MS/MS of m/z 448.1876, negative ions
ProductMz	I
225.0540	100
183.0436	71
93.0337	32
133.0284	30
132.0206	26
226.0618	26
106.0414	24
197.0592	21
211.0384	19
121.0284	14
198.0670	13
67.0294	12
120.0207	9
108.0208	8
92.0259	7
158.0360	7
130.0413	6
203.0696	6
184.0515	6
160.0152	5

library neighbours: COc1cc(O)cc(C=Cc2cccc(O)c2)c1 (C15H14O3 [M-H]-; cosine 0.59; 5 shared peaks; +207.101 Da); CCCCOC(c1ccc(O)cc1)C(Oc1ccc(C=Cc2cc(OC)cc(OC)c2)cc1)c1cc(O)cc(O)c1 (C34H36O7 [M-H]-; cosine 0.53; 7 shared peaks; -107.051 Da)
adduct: [M-H]-
neutral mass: 449.1951
formula: C25H27N3O5
groups: lactam; ketone; benzene ring; furan; imidazole
smiles: CCCOc1ccc(C(O)=C2C(=O)C(=O)N(CCCn3ccnc3)C2c2ccc(C)o2)cc1
instrument: Orbitrap ID-X
collision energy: NCE 60%
